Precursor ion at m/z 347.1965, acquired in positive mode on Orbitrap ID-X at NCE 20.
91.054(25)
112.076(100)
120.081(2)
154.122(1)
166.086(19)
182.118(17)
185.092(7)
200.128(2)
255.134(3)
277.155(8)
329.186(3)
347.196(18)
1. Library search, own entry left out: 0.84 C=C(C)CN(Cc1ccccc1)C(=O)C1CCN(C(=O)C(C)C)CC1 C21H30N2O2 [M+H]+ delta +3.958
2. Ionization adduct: [M+H]+
3. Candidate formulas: C19H26N2O4 (-0.1 ppm), C17H28F2N2OS (+0.5 ppm), C14H29F3N2O2S (-2.8 ppm), C20H27FN2S (+3.8 ppm); 23 CHNOPSFCl formulas within 5 ppm
4. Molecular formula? C19H26N2O4
5. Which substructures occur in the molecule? carboxylic acid; amide; benzene ring; piperidine
6. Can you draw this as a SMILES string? CC(C)C(=O)N1CCC(C(=O)N(CC(=O)O)Cc2ccccc2)CC1
